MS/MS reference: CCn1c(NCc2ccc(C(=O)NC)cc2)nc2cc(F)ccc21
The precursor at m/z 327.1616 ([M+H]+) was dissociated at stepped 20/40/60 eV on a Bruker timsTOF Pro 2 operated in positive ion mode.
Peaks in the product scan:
90.0476, 2%
91.0552, 3%
107.0504, 3% = C7H7O+
120.0816, 57%
148.0765, 16% = C9H10NO+
151.0551, 25%
179.0858, 3%
327.1625, 100% = C18H20FN4O+
